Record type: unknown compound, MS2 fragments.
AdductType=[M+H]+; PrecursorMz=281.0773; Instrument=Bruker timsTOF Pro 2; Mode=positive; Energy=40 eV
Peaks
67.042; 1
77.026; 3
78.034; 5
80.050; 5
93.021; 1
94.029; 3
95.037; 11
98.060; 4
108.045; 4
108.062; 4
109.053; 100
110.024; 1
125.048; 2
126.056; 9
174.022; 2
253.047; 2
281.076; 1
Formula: C10H14F2N2O3S
Smiles: CCN(CC(F)F)S(=O)(=O)c1ccc(OC)nc1
